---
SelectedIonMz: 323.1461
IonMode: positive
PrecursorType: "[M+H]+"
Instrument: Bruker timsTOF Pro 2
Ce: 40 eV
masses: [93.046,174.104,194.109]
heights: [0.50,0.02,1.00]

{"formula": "C14H19FN6S", "fragments": "194.109 C10H13FN3+, 93.046 C5H5N2+", "smiles": "CN(Cc1csnn1)CC1CC(F)CN1Cc1cncnc1"}
